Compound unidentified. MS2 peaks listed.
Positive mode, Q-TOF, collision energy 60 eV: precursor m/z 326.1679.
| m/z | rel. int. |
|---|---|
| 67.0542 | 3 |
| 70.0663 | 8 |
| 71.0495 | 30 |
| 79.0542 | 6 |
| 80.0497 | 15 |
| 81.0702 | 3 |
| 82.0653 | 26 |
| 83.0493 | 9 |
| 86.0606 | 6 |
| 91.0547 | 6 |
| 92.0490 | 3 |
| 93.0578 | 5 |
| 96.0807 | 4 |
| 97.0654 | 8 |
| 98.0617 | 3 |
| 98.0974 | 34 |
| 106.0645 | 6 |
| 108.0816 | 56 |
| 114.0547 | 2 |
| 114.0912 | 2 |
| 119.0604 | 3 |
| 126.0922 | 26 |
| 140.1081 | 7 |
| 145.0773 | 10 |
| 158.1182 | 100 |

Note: [M+H]+ assumed; M = 326.1679 - 1.0073 = 325.1606 Da.
Accurate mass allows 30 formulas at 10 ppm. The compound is C16H21F2N3O2 (+1.4 ppm, 7 rings plus double bonds).
Consistent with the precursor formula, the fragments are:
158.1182 C8H16NO2+, loss of C8H6F2N2
126.0922 C7H12NO+, loss of C9H10F2N2O
98.0974 C6H12N+, loss of C10H10F2N2O2
83.0493 C5H7O+, loss of C11H15F2N3O
82.0653 C5H8N+, loss of C11H14F2N2O2
80.0497 C5H6N+, loss of C11H16F2N2O2
71.0495 C4H7O+, loss of C12H15F2N3O
Fragments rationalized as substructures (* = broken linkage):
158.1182 *C(C)N1CC(O)CC1COC
126.0922 *CC1CC(O)CN1C(*)C
71.0495 *CC(*)COC
Candidate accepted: COCC1CC(O)CN1C(C)c1nc2ccccc2n1C(F)F, C16H21F2N3O2.
